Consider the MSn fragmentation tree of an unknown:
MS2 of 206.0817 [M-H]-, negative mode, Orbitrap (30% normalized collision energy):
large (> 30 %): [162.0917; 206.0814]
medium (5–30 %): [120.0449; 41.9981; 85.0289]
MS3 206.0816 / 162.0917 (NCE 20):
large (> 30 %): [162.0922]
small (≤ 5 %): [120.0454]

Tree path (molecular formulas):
C11H12NO3-, minus CO2 gives C10H12NO-
formula	C11H13NO3
smiles	CC(C)(NC(=O)c1ccccc1)C(=O)O
name	N-benzoyl-2-methylalanine
